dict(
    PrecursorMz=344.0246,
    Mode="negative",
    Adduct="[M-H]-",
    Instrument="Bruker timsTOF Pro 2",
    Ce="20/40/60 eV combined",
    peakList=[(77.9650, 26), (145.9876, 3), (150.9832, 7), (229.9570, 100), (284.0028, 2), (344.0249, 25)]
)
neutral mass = 345.0316
precursor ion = C11H13F3NO4S2-
fragments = 229.9570 C5H3F3NO2S2-, 150.9832 C5H2F3S-, 77.9650 NO2S-
formula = C11H14F3NO4S2
rdbe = 4
groups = carboxylic acid, sulfonamide, thiophene, trifluoromethyl
smiles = CC(C)C(CC(=O)O)NS(=O)(=O)c1ccc(C(F)(F)F)s1
